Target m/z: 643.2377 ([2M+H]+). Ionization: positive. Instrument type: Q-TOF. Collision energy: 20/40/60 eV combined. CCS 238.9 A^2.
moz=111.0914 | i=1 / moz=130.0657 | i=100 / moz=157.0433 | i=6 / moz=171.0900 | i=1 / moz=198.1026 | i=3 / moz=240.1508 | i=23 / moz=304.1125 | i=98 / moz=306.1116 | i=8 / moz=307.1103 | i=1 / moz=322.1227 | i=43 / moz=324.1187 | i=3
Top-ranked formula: C15H19N3O3S. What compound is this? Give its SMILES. CC(C)n1cnc(S(=O)(=O)Nc2ccccc2C=CCO)c1.
